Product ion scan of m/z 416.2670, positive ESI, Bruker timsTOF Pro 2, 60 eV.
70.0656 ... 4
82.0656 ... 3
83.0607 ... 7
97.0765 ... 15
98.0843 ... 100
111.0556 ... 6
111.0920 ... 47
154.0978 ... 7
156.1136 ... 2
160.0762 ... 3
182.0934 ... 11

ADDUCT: [M+H]+
CANDIDATE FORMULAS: C20H38N3O4P (-0.6 ppm), C22H33N5O3 (+3.3 ppm), C18H39ClFN3O4 (-3.8 ppm), C18H37F3N3O2P (+5.2 ppm), C19H35ClFN7 (-7.0 ppm); 47 CHNOPSFCl formulas within 10 ppm
FORMULA: C22H33N5O3
NAME: 2-(4-{2-[(cyclopentylcarbamoyl)amino]-2-oxoethyl}piperazin-1-yl)-N-(2,3-dimethylphenyl)acetamide
SMILES: c1ccc(NC(=O)CN2CCN(CC(=O)NC(=O)NC3CCCC3)CC2)c(C)c1C
